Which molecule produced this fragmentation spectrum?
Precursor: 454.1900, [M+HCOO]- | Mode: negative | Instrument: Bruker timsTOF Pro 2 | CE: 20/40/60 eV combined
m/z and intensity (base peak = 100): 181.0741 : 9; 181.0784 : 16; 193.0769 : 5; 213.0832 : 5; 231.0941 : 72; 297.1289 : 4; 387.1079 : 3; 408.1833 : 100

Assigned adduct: [M+HCOO]-. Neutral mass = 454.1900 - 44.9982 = 409.1918 Da.
Exam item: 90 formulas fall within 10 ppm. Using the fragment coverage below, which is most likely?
C23H28N3O2P -0.3 ppm, 99%
C22H24FN5O2 +1.0 ppm, 99%
C19H25F2N5O3 -1.8 ppm, 99%
C17H25ClFN9 +3.1 ppm, 99%
Fragment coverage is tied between C22H24FN5O2 and C23H28N3O2P; the assignment is C22H24FN5O2 (+1.0 ppm, RDBE 13).
Key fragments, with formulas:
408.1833 C22H23FN5O2-, loss of formic acid from the adduct (CH2O2)
231.0941 C13H12FN2O-, loss of C10H13N3O3
213.0832 C13H10FN2-, loss of C10H15N3O4
193.0769 C13H9N2-, loss of C10H16FN3O4
Substructure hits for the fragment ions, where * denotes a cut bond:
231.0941 *C1CCOC1c1cnn(-c2ccccc2F)c1
Best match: CN(C)c1ccc(CNC(=O)C2CCOC2c2cnn(-c3ccccc3F)c2)cn1 [C22H24FN5O2]
